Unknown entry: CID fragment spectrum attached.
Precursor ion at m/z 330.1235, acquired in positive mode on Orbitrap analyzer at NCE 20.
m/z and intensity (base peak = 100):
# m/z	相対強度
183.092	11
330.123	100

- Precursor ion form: [M+H]+
- Elemental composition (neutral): C20H15N3O2
- Compound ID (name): N-(1,3-benzodioxol-5-yl)-2-phenylimidazo[1,2-a]pyridin-3-amine
- Elucidated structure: c1ccc(-c2nc3ccccn3c2Nc2ccc3c(c2)OCO3)cc1
